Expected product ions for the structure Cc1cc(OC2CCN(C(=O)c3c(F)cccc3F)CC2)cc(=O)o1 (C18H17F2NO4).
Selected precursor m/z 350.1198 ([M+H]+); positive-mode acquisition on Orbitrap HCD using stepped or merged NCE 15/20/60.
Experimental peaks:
83.085:20 127.039:117 141.014:999 170.041:30 224.088:915 350.120:64
